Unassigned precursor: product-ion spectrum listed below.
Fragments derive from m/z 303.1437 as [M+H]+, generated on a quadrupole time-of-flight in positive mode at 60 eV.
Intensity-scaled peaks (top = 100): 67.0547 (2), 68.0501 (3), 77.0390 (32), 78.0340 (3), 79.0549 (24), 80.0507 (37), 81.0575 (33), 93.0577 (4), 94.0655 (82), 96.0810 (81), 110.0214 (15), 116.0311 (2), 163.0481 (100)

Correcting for [M+H]+, the parent compound comes out at 303.1437 - 1.0073 = 302.1364 Da.
10 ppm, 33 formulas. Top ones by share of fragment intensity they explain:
C13H17F3N4O +3.2 ppm, 100%
C11H14N10O +4.0 ppm, 100%
C10H18N6O5 +8.5 ppm, 100%
Coverage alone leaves C13H17F3N4O and C11H14N10O tied. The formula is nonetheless C13H17F3N4O (+3.2 ppm, RDBE 6).
Consistent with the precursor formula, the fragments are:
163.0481 C6H6F3N2+, loss of C7H12N2O
96.0810 C6H10N+, loss of C7H8F3N3O
94.0655 C6H8N+, loss of C7H10F3N3O
77.0390 C6H5+, loss of C7H13F3N4O
We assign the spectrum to rac-(1R,5R)-N-{[1-methyl-5-(trifluoromethyl)-1H-pyrazol-3-yl]methyl}-3-azabicyclo[3.2.0]heptane-1-carboxamide, formula C13H17F3N4O, SMILES Cn1nc(CNC(=O)C23CCC2CNC3)cc1C(F)(F)F.
